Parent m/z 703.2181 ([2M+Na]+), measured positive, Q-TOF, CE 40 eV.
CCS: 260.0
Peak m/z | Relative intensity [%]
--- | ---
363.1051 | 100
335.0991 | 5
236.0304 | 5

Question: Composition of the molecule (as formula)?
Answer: C15H15F3N4O2
